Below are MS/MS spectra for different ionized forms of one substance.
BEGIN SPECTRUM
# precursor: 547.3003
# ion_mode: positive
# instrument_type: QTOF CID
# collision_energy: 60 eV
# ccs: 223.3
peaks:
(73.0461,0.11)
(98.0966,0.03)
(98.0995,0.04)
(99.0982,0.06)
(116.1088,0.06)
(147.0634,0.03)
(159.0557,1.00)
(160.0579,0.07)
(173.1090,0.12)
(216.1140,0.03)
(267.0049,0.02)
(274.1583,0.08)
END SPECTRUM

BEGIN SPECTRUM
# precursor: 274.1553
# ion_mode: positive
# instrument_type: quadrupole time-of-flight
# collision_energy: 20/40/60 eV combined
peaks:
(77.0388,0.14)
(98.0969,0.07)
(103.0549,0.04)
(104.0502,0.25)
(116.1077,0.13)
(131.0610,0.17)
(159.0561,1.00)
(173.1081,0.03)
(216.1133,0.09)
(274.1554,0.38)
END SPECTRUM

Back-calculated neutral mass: 273.1465 from 547.3003 as [2M+H]+; 273.1480 from 274.1553 as [M+H]+.
Question: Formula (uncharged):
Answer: C15H19N3O2
Question: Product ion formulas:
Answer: from the [M+H]+ precursor, 216.1133 C12H14N3O+; 159.0561 C9H7N2O+; 131.0610 C8H7N2+; 116.1077 C6H14NO+; 77.0388 C6H5+
Question: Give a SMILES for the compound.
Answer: Cc1cccc2c(C(=O)N3CCCOC(C)C3)n[nH]c12
